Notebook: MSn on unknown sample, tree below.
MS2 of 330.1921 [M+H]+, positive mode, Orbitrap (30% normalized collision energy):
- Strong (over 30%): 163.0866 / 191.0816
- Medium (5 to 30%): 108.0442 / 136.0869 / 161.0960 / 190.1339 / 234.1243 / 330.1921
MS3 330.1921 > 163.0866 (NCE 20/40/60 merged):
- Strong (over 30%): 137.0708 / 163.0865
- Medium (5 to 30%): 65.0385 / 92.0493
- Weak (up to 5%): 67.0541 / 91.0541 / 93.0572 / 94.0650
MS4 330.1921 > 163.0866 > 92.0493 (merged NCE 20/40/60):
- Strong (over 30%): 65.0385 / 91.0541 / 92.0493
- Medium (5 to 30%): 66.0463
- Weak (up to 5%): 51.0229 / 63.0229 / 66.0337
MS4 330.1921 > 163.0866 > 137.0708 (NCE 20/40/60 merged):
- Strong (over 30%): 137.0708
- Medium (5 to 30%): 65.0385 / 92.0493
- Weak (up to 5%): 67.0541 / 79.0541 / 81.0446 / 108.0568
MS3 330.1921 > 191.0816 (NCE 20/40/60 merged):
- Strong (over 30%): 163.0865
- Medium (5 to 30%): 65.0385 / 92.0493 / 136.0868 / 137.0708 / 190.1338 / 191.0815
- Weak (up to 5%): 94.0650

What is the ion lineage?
C17H24N5O2+ -(C8H13N3O)-> C9H11N2O+ -(C3H5NO)-> C6H6N+
C17H24N5O2+ -(C8H13N3O)-> C9H11N2O+ -(C2H2)-> C7H9N2O+
C17H24N5O2+ -(C7H13N3)-> C10H11N2O2+
formula: C17H23N5O2
smiles: N(CCn1nc(C)cc1C)C(=O)C(C)n1nc2c(cc1=O)CCC2
